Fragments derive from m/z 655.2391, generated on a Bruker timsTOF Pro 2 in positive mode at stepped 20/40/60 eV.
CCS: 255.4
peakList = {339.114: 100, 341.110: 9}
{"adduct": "[2M+Na]+", "neutral_mass": "316.1245", "formula": "C17H20N2O2S"}
